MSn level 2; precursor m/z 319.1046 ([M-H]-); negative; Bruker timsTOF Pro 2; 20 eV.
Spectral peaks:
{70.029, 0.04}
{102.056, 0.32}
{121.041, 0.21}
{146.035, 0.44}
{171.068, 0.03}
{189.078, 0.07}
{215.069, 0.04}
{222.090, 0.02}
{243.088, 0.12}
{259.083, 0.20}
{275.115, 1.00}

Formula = C14H16N4O5
Smiles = COC(C)(C(=O)O)C(=O)NCCc1noc(-c2ccccn2)n1
